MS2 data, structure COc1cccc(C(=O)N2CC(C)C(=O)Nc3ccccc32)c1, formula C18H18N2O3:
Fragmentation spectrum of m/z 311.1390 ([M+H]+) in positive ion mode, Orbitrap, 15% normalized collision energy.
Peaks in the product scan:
strong (>30%): 135.0438 [C8H7O2+]
medium (5-30%): 159.0915 [C10H11N2+] 311.1386 [C18H19N2O3+] 225.1022 [C14H13N2O+]
weak (<5%): 293.1285 [C18H17N2O2+]
